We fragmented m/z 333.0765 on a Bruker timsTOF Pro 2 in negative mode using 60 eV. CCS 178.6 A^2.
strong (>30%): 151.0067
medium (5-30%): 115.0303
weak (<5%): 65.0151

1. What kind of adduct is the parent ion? [M-H]-
2. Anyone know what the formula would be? C15H15ClN4O3
3. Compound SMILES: COC(=O)C1(CNC(=O)c2cc(Cl)ccc2-n2cncn2)CC1
